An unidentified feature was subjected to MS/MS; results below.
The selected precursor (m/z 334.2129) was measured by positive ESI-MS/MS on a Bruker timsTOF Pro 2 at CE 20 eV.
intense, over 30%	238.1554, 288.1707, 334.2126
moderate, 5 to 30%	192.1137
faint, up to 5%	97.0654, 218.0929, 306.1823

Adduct [M+H]+ -> M = 334.2129 - 1.0073 = 333.2056 Da
17 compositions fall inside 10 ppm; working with C18H27N3O3 (+1.1 ppm; RDBE 7).
Formulas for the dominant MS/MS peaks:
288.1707 C16H22N3O2+, loss of ethanol (C2H6O)
238.1554 C12H20N3O2+, loss of C6H8O
192.1137 C10H14N3O+, loss of C8H14O2
97.0654 C6H9O+, loss of C12H19N3O2
Substructure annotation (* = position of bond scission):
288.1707 *C(=O)c1[nH]c(C2CCN(C(=O)C3CC3(C)C)CC2)nc1C
238.1554 *N1CCC(c2nc(C)c(C(=O)OCC)[nH]2)CC1
97.0654 *C(=O)C1CC1(C)C
Confirmed: CCOC(=O)c1[nH]c(C2CCN(C(=O)C3CC3(C)C)CC2)nc1C (C18H27N3O3).
